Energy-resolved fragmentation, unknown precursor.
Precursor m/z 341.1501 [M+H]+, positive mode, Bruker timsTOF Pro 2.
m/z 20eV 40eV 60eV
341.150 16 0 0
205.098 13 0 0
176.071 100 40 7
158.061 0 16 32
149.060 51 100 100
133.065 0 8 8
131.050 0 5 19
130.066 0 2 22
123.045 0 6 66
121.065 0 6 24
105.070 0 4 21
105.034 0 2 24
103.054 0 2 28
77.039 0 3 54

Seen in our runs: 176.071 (C10H10NO2+) tops the low-energy scan, 149.060 (C9H9O2+) tops the high-energy scan.
Which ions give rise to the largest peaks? 205.098 C11H13N2O2+; 176.071 C10H10NO2+; 158.061 C10H8NO+; 149.060 C9H9O2+; 131.050 C9H7O+; 130.066 C9H8N+; 123.045 C7H7O2+; 121.065 C8H9O+. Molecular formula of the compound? C19H20N2O4. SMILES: O=C(NCc1ccc2c(c1)OCCO2)N1CCc2ccc(O)cc2C1.
